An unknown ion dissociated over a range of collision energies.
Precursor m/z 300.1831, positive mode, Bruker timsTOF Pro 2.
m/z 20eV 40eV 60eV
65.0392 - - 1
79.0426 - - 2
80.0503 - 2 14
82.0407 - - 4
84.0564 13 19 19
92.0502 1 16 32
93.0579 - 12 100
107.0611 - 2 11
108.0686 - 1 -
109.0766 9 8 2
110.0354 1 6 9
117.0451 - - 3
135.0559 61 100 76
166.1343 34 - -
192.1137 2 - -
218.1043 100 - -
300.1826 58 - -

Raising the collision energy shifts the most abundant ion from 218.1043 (C10H12N5O+) to 93.0579 (C6H7N+).
State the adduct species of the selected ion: [M+H]+. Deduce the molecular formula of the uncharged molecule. C16H21N5O. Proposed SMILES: O=C(NCc1ccncc1)Nc1ccnn1C1CCCCC1. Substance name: 3-(1-cyclohexyl-1H-pyrazol-5-yl)-1-[(pyridin-4-yl)methyl]urea.
